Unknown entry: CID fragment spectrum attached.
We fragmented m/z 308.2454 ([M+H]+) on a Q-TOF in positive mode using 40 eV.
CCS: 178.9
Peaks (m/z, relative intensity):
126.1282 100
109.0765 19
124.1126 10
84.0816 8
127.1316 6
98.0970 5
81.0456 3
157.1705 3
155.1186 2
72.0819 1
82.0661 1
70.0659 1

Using [M+H]+, the arithmetic 308.2454 - 1.0073 gives 307.2381 Da for M.
Searched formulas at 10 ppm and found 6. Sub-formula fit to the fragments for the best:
C13H30FN5O2 -0.7 ppm, 67%
C14H34N3O2P -2.4 ppm, 69%
C16H29N5O +3.0 ppm, 87%
C13H33N5OS -8.0 ppm, 67%
Formula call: C16H29N5O | +3.0 ppm | RDBE 5
Which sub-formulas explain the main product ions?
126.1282 C8H16N+, loss of C8H14N4O
124.1126 C8H14N+, loss of C8H16N4O
109.0765 C6H9N2+, loss of C10H21N3O
98.0970 C6H12N+, loss of C10H18N4O
84.0816 C5H10N+, loss of C11H20N4O; tetrahydropyridinium (piperidine type)
Fragment-to-structure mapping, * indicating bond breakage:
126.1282 *C1CCN(CCC)CC1
124.1126 *C1CCN(CCC)CC1
109.0765 *Cc1ccn(CC)n1
Compound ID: 3-[(1-ethyl-1H-pyrazol-3-yl)methyl]-1-methyl-1-(1-propylpiperidin-4-yl)urea; molecular formula C16H29N5O; SMILES CCCN1CCC(N(C)C(=O)NCc2ccn(CC)n2)CC1
